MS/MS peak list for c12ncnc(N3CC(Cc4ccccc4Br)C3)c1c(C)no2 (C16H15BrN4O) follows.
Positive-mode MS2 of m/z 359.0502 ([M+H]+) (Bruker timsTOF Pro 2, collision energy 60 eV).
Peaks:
> 82.029,"40.7"
> 90.047,"36.5" "C7H6+"
> 93.045,"34.7"
> 107.024,"100.0"
> 109.040,"42.0"
> 115.055,"46.4" "C9H7+"
> 128.062,"25.6" "C10H8+"
> 129.070,"60.5" "C10H9+"
> 136.051,"26.8" "C6H6N3O+"
> 163.062,"64.9" "C7H7N4O+"
> 168.965,"43.2" "C7H6Br+"
CCS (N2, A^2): 171.7
